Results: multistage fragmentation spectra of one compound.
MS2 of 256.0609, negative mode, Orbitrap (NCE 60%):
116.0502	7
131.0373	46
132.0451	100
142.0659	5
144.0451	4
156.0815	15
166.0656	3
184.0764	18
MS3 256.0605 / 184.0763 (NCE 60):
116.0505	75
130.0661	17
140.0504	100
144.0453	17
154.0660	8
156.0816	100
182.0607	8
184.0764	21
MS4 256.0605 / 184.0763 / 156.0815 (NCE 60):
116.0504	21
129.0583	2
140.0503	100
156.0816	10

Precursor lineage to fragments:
C14H10NO4-, minus C2O3 gives C12H10NO-, minus CO gives C11H10N-
{"adduct": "[M-H]-", "formula": "C14H11NO4", "smiles": "O=C(O)c1occc1CN1C(=O)Cc2ccccc21"}
